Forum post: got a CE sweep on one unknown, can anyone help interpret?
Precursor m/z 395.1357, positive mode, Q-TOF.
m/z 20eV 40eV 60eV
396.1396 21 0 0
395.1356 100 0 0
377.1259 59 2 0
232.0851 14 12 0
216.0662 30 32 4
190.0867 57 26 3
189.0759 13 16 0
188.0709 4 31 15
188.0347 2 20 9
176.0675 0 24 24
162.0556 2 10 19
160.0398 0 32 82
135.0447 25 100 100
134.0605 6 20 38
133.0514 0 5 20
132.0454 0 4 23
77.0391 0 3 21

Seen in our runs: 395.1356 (C20H19N4O5+) tops the low-energy scan, 135.0447 (C8H7O2+) tops the high-energy scan.
What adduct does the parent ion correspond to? [M+H]+
Provide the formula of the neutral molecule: C20H18N4O5
Library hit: 3-({[1-(2,3-dihydro-1,4-benzodioxin-6-yl)-5-methyl-1H-1,2,3-triazol-4-yl]formamido}methyl)benzoic acid
What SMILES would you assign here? Cc1c(C(=O)NCc2cccc(C(=O)O)c2)nnn1-c1ccc2c(c1)OCCO2
